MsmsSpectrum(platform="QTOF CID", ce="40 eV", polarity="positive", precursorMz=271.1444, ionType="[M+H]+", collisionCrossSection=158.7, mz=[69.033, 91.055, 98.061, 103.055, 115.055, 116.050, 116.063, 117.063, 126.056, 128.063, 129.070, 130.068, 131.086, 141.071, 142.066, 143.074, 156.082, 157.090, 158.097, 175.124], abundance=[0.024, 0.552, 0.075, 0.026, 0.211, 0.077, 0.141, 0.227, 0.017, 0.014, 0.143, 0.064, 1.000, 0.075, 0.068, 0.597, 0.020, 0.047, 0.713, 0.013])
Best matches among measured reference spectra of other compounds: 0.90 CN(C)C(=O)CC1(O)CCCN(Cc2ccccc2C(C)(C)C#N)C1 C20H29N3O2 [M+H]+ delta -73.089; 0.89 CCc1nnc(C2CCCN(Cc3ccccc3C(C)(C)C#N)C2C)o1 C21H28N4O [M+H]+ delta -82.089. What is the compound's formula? C16H18N2O2. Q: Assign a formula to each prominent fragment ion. 158.097 C11H12N+, 143.074 C10H9N+, 131.086 C10H11+, 115.055 C9H7+, 91.055 C7H7+. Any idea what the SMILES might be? c1(CN2C(=O)CC(C)C2=O)ccccc1C(C)(C)C#N.
